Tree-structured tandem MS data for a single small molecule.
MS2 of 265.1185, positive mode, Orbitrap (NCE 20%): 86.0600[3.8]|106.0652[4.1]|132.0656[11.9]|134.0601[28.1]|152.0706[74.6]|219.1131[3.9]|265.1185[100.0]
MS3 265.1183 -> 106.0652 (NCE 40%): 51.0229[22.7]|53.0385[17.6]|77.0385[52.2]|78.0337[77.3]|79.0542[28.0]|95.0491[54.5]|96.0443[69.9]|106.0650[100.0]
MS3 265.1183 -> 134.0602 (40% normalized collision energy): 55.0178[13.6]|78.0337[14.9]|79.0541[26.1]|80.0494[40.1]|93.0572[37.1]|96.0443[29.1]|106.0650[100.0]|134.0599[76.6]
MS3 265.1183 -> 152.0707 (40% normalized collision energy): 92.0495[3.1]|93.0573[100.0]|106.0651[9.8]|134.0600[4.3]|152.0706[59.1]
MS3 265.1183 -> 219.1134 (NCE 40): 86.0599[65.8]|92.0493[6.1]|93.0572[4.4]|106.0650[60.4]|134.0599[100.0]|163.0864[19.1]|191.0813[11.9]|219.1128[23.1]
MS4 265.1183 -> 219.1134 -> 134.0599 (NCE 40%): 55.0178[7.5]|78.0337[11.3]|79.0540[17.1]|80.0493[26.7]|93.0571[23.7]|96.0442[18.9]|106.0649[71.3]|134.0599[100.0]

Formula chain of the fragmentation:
C13H17N2O4+ -(C6H9NO4)-> C7H8N+
C13H17N2O4+ -(C5H9NO3)-> C8H8NO+
C13H17N2O4+ -(C5H7NO2)-> C8H10NO2+
C13H17N2O4+ -(CH2O2)-> C12H15N2O2+ -(C4H7NO)-> C8H8NO+
adduct: [M+H]+
formula: C13H16N2O4
smiles: n1cccc(CCC(=O)N2CCOCC2C(=O)O)c1
